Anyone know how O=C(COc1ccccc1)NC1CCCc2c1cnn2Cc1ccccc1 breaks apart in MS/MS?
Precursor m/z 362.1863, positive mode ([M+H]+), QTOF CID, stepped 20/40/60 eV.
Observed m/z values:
91.055 ... 100;
362.187 ... 66;
211.123 ... 36;
121.076 ... 18
Ion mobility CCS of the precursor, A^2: 189.9
